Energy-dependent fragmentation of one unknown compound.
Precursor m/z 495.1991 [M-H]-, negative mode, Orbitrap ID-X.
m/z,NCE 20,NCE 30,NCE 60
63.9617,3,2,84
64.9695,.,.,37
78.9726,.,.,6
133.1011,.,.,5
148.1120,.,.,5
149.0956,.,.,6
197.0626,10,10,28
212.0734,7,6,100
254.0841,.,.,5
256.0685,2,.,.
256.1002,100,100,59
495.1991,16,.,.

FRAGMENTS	256.1002 C12H18NO3S-
FORMULA	C24H36N2O5S2
SMILES	Cc1cc(C)c(C)c(S(=O)(=O)NCCN(CCO)S(=O)(=O)c2c(C)c(C)cc(C)c2C)c1C
